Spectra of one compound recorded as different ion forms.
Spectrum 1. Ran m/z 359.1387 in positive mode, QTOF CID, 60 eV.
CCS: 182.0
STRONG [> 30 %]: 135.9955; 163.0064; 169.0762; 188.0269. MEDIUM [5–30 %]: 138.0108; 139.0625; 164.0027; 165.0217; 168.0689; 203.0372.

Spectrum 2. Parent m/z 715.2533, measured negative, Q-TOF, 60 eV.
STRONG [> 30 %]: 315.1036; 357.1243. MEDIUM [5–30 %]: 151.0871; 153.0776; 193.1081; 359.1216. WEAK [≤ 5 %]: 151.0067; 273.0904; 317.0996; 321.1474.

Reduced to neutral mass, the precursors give 358.1314 from 359.1387 as [M+H]+, 358.1303 from 715.2533 as [2M-H]-.
Formula	C17H19ClN6O
Fragments	from the [2M-H]- precursor, 357.1243 C17H18ClN6O-, 193.1081 C9H13N4O-, 153.0776 C6H9N4O-, 151.0067 C7H4ClN2-
Smiles	CN(Cc1cc(=O)[nH]c(N)n1)C1CCN(c2cc(Cl)ccc2C#N)C1
